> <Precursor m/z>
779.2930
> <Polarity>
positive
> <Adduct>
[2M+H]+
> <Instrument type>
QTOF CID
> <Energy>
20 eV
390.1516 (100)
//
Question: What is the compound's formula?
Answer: C21H21F2NO4
